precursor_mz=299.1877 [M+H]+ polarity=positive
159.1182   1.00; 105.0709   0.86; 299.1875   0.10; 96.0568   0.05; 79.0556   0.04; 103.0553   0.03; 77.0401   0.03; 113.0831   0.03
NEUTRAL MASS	298.1794
FORMULA	C17H22N4O
FRAGMENTS	159.1182 C12H15+; 105.0709 C8H9+; 103.0553 C8H7+; 96.0568 C4H6N3+; 79.0556 C6H7+; 77.0401 C6H5+
DIAGNOSTIC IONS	77.0401 = phenyl
GROUPS	amide; benzene ring
SMILES	Cc1cccc(C2(C(=O)NC(C)c3nc[nH]n3)CCCC2)c1
NAME	1-(3-methylphenyl)-N-[1-(1H-1,2,4-triazol-3-yl)ethyl]cyclopentane-1-carboxamide
INSTRUMENT	Bruker timsTOF Pro 2
COLLISION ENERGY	stepped 20/40/60 eV
CCS	175.1
